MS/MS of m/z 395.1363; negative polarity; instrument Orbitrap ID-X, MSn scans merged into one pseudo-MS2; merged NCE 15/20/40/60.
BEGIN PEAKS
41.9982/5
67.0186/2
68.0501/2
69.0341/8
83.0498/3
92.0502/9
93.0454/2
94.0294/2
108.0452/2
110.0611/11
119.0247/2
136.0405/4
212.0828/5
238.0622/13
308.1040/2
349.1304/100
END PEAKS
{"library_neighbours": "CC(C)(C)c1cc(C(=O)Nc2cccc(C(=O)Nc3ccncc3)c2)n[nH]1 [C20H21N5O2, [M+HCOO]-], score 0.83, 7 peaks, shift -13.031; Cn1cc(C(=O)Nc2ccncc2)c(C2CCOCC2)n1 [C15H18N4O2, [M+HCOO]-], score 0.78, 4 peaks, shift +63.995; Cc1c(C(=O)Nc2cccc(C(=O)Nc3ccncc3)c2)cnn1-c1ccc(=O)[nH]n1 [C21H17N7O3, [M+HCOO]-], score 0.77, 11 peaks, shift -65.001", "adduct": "[M+HCOO]-", "formula": "C19H18N4O3", "neutral_losses": "CH2O2 (formic acid from the adduct) to 349.1304", "diagnostic_ions": "41.9982 = cyanate", "smiles": "Cc1noc(C)c1CC(=O)Nc1cccc(C(=O)Nc2ccccn2)c1", "name": "3-[2-(3,5-dimethyl-1,2-oxazol-4-yl)acetamido]-N-(pyridin-2-yl)benzamide"}
